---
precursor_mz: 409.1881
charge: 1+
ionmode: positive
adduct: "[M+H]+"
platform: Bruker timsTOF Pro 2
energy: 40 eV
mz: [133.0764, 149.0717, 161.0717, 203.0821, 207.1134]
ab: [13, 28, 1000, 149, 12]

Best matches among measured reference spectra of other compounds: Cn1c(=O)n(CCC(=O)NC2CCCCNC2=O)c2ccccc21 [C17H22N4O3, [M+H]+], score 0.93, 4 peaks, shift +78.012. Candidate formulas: C16H29ClF4N2O3 (+1.3 ppm), C19H31ClF2N2OS (-1.3 ppm), C22H24N4O4 (+2.6 ppm); 124 CHNOPSFCl formulas within 10 ppm. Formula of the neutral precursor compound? C22H24N4O4. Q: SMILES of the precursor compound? CN(C)C(=O)C1CN(C(=O)CCn2c(=O)n(C)c3ccccc32)c2ccccc2O1.
